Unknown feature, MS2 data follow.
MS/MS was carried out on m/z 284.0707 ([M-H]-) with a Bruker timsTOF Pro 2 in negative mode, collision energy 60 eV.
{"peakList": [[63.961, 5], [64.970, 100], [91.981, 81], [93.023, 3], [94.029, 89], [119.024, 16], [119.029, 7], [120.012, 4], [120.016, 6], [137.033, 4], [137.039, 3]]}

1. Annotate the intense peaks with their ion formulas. 119.029 C3H7N2OS-; 119.024 C6H3N2O-; 94.029 C5H4NO-; 91.981 CH2NO2S-; 64.970 HO2S-
2. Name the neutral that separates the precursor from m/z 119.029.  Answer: C8H7NO3
3. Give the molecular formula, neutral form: C11H15N3O4S
4. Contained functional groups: amide; phenol; sulfonamide; pyridine
5. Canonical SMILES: N1(CCNC(=O)c2cccnc2O)CCCS1(=O)=O
